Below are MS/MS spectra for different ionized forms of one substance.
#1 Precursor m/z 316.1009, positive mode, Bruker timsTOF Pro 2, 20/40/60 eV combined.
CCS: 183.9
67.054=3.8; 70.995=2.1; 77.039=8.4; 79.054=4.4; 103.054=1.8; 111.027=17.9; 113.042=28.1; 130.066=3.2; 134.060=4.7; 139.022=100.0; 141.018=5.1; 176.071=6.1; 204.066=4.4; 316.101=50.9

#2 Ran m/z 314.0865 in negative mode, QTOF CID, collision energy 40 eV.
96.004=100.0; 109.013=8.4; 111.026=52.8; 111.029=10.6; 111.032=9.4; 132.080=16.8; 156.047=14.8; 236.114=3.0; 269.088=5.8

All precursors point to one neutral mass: 315.0936 from 316.1009 as [M+H]+, 315.0938 from 314.0865 as [M-H]-.
Chemical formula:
C17H17NO3S
Which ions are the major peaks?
from the [M-H]- precursor, 156.047 C10H6NO-; 111.029 C6H7S-; 111.026 C9H3-; 109.013 C6H5S-; 96.004 C5H4S-
Structure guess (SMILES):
Cc1cc(C(=O)Nc2ccc(C3CC3C(=O)O)cc2)c(C)s1
Title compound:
rac-(1R,2R)-2-[4-(2,5-dimethylthiophene-3-amido)phenyl]cyclopropane-1-carboxylic acid
